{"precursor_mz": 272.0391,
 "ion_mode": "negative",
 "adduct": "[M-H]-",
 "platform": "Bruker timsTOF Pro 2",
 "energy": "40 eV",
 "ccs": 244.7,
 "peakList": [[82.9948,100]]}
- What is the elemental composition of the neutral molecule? C14H11NO3S
- Which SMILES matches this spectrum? O=C(O)C1CN(C(=O)c2ccsc2)c2ccccc21
